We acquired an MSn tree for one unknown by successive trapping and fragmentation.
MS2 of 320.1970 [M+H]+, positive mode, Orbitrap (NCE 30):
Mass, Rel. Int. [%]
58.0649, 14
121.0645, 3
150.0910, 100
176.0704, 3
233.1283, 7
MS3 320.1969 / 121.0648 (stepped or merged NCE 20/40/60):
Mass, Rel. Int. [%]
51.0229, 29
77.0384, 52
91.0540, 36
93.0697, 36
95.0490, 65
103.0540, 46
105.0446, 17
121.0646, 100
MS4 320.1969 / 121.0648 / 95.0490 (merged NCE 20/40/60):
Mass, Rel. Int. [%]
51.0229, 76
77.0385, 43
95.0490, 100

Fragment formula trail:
C17H26N3O3+, minus C9H17N3O2 gives C8H9O+, minus C2H2 gives C6H7O+
- Chemical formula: C17H25N3O3
- SMILES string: C1(NC(=O)NCC(c2ccccc2OC)N2CCOCC2)CC1
